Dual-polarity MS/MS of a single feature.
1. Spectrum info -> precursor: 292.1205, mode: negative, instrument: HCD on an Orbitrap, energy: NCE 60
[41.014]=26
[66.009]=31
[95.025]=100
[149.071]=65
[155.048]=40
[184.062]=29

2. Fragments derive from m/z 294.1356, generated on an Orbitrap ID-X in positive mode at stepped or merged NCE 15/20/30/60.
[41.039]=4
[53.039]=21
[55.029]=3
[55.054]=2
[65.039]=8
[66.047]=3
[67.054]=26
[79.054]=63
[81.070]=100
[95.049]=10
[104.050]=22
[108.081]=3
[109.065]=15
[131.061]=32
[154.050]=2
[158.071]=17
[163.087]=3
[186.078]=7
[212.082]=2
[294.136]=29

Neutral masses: 293.1278 from 292.1205 as [M-H]-, 293.1283 from 294.1356 as [M+H]+.
{"formula": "C16H15N5O", "fragments": "from the [M+H]+ precursor, 131.061 C8H7N2+, 81.070 C6H9+, 79.054 C6H7+, 67.054 C5H7+, 53.039 C4H5+", "smiles": "c1ccc(-c2n[nH]nc2-c2noc(C3CC4(CC4)C3)n2)cc1"}
